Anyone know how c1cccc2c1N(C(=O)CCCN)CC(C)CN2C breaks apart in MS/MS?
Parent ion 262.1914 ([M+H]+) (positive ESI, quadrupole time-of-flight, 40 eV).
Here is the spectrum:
strong (>30%): 147.0927 [C9H11N2+] 173.1086 [C11H13N2+] 162.1159 [C10H14N2+] 133.0768 [C8H9N2+] 119.0611 [C7H7N2+] 135.0922 [C8H11N2+]
medium (5-30%): 120.0683 [C7H8N2+] 175.1236 [C11H15N2+] 177.1393 [C11H17N2+] 245.1658 [C15H21N2O+] 146.0843 [C9H10N2+] 160.1004 [C10H12N2+] 71.0495 [C4H7O+] 132.0687 [C8H8N2+] 86.0605 [C4H8NO+] 146.0968 [C10H12N+]
Collision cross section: 268.6
